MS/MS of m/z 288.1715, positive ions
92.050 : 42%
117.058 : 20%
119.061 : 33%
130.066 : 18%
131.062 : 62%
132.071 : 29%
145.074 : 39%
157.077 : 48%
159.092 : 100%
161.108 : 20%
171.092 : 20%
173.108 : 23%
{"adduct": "[M+H]+", "candidate_formulas": "C9H21N9S (+0.6 ppm), C14H26NO3P (-2.8 ppm), C16H21N3O2 (+2.9 ppm), C11H22ClN7 (+5.9 ppm), C11H21F4N3O (+7.5 ppm); 15 CHNOPSFCl formulas within 10 ppm", "formula": "C16H21N3O2", "smiles": "O=C(C(O)C1CC1)N1Cc2ncccc2N2CCCC2C1", "name": "2-cyclopropyl-2-hydroxy-1-[(6S)-2,8,11-triazatricyclo[8.4.0.0,2,6]tetradeca-1(14),10,12-trien-8-yl]ethan-1-one", "instrument": "Bruker timsTOF Pro 2", "collision_energy": "60 eV", "ccs": "164.4"}
